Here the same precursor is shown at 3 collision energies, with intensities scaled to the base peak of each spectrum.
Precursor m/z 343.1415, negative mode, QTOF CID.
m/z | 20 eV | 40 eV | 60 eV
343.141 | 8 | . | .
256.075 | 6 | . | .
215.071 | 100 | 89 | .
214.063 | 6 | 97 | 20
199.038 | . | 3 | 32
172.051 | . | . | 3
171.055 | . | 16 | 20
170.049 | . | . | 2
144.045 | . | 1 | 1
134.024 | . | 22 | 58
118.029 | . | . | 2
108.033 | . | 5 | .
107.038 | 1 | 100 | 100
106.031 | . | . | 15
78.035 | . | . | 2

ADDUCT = [M-H]-
FRAGMENTS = 214.063 C11H8N3O2-, 171.055 C10H7N2O-, 134.024 C7H4NO2-, 106.031 C6H4NO-
FORMULA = C17H20N4O4
NAME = 1-methyl-N-{4-[2-(morpholin-4-yl)-2-oxoethoxy]phenyl}-1H-pyrazole-4-carboxamide
SMILES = Cn1cc(C(=O)Nc2ccc(OCC(=O)N3CCOCC3)cc2)cn1
